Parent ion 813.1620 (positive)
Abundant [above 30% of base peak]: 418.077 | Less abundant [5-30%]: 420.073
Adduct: [2M+Na]+
Neutral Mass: 395.0861
Formula: C18H21NO5S2
Instrument: Bruker timsTOF Pro 2
Collision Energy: 20 eV
Ccs: 262.0
